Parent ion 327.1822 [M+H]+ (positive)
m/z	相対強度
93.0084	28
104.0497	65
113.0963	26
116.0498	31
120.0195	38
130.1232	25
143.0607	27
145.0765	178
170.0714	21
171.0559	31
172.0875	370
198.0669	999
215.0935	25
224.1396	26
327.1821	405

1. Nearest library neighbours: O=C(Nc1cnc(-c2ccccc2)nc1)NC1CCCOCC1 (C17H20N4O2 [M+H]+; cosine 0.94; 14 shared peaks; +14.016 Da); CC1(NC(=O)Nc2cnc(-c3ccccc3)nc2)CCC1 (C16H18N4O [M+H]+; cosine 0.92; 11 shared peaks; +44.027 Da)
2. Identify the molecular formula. C18H22N4O2
3. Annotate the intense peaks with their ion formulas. 198.0669 C11H8N3O+; 172.0875 C10H10N3+; 120.0195 C5H2N3O+
4. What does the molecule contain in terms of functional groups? urea; benzene ring; pyrimidine
5. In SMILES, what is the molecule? CC(NC(=O)Nc1cnc(-c2ccccc2)nc1)C1CCOCC1
6. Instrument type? Bruker timsTOF Pro 2
7. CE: stepped 20/40/60 eV
8. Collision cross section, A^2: 189.0
